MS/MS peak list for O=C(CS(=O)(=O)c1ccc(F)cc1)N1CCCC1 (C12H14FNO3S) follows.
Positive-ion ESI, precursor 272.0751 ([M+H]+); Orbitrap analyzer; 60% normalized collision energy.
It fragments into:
m/z:42.0337, int:259, annotation:C2H4N+; m/z:43.0415, int:694, annotation:C2H5N+; m/z:55.0540, int:32, annotation:C4H7+; m/z:56.0492, int:46, annotation:C3H6N+; m/z:59.0363, int:23, annotation:C2H5NO+; m/z:70.0648, int:423, annotation:C4H8N+; m/z:71.0726, int:225, annotation:C4H9N+; m/z:72.0441, int:48, annotation:C3H6NO+; m/z:72.0804, int:1000, annotation:C4H10N+; m/z:84.0804, int:56, annotation:C5H10N+; m/z:85.0518, int:390, annotation:C4H7NO+; m/z:95.0288, int:30, annotation:C6H4F+; m/z:98.0596, int:40, annotation:C5H8NO+; m/z:112.0753, int:112, annotation:C6H10NO+; m/z:113.0393, int:297; m/z:113.0832, int:269, annotation:C6H11NO+; m/z:115.0009, int:124, annotation:C5H4FS+; m/z:123.0349, int:379, annotation:C3H9NO2S+; m/z:142.9958, int:150, annotation:C6H4FOS+; m/z:158.9907, int:63, annotation:C6H4FO2S+
